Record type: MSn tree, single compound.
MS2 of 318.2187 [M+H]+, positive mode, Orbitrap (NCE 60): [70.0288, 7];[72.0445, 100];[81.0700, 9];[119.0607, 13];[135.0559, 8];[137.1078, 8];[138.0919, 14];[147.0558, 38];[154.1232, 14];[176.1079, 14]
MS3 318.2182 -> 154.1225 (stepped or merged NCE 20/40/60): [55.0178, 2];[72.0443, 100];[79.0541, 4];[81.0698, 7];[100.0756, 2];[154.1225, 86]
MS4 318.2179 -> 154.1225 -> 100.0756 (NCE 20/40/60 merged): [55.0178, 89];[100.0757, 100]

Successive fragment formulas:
C18H28N3O2+ -(C9H12N2O)-> C9H16NO+ -(C4H6)-> C5H10NO+
- Deduce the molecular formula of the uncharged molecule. C18H27N3O2
- Enter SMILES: CC(C)c1cncc(NC(=O)C2CCC(C(=O)N(C)C)CC2)c1
